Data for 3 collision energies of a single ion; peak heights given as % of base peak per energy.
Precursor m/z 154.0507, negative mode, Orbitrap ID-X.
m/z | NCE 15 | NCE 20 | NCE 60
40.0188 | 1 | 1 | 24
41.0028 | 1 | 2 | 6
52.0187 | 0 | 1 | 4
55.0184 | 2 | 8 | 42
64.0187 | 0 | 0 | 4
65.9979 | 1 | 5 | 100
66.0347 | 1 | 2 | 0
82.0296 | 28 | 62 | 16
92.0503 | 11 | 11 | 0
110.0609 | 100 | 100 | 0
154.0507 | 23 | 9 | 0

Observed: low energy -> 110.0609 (C6H8NO-) base peak; high energy -> 65.9979 (C3NO-) base peak.
1. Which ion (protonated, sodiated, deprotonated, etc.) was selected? [M-H]-
2. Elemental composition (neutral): C7H9NO3
3. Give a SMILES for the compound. CCc1noc(C)c1C(=O)O
